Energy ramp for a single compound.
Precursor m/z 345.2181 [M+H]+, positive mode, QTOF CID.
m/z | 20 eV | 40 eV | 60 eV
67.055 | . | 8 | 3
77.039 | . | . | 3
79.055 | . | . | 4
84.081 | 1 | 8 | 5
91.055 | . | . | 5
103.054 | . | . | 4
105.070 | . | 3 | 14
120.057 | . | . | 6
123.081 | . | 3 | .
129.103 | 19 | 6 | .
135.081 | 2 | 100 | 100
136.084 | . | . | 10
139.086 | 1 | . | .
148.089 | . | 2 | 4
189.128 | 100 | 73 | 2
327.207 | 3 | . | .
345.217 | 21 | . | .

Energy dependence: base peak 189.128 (C13H17O+) at low CE -> 135.081 (C9H11O+) at high CE.
Formula	C20H28N2O3
Name	1-(3-methoxy-4-methylphenyl)-N-(2-oxoazepan-3-yl)cyclopentane-1-carboxamide
Smiles	COc1cc(C2(C(=O)NC3CCCCNC3=O)CCCC2)ccc1C
